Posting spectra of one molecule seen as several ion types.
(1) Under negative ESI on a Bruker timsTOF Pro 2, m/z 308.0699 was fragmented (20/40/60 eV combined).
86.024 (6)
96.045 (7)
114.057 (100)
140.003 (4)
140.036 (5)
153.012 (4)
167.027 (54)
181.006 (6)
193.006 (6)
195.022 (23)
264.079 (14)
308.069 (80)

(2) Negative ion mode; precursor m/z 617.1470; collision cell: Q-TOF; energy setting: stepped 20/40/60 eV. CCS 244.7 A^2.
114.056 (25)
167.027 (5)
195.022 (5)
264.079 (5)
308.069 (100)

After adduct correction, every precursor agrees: 309.0772 from 308.0699 as [M-H]-; 309.0771 from 617.1470 as [2M-H]-.
Q: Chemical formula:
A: C15H16ClNO4
Q: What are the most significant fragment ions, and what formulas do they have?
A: from the [2M-H]- precursor, 308.069 C15H15ClNO4-; 264.079 C14H15ClNO2-; 195.022 C10H8ClO2-; 167.027 C9H8ClO-; 114.056 C5H8NO2-
Q: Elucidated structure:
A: O=C(NC1(C(=O)O)CCC1)C1COc2ccc(Cl)cc2C1
